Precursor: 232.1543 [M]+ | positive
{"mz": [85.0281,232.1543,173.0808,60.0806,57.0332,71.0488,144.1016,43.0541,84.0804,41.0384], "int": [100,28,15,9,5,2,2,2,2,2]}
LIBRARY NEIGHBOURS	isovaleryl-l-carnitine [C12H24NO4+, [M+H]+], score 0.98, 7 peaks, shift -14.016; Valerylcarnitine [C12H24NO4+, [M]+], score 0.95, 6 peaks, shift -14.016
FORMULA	C11H22NO4+
FRAGMENTS	173.0808 C8H13O4+; 85.0281 C4H5O2+; 60.0806 C3H10N+; 57.0332 C3H5O+
CLASS	Lipids and lipid-like molecules > Fatty Acyls > Fatty acid esters
NP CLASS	Fatty acids; Fatty esters; Fatty acyl carnitines
GROUPS	carboxylic acid, ester, quaternary ammonium
NAME	O-Butanoylcarnitine
SMILES	[N+](C)(C)(C)CC(CC(=O)O)OC(=O)CCC
INSTRUMENT	Orbitrap ID-X
COLLISION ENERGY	stepped or merged NCE 20/30/60
